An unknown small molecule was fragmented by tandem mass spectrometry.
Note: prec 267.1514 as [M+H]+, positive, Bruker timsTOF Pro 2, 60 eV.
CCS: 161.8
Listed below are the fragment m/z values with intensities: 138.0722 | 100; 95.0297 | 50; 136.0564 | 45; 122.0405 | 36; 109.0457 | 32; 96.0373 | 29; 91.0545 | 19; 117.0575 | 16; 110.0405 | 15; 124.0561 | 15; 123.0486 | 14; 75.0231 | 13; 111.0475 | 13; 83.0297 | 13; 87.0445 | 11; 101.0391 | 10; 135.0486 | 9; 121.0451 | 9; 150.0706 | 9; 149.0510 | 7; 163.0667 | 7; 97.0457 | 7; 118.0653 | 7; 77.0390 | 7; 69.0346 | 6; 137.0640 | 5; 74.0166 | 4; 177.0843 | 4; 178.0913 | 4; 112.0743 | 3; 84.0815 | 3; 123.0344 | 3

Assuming [M+H]+, subtracting the adduct gives 267.1514 - 1.0073 = 266.1441 Da for the neutral.
Within 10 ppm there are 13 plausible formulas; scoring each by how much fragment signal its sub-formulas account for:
C7H19FN8S +1.4 ppm, 21%
C14H19FN2O2 +4.0 ppm, 99%
C9H17F3N6 -9.6 ppm, 24%
C7H16F2N8O +9.8 ppm, 62%
The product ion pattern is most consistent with C14H19FN2O2 (mass error +4.0 ppm, RDBE 6).
Here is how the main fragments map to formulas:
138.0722 C8H9FN+, loss of C6H11NO2
136.0564 C8H7FN+, loss of C6H13NO2
122.0405 C7H5FN+, loss of C7H15NO2
109.0457 C7H6F+, loss of C7H14N2O2; fluorobenzyl
95.0297 C6H4F+, loss of C8H16N2O2
Annotated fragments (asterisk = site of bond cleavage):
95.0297 *c1ccc(F)cc1
It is 4-[4-(4-fluorophenyl)piperazin-1-yl]butanoic acid, C14H19FN2O2; SMILES string O=C(O)CCCN1CCN(c2ccc(F)cc2)CC1.
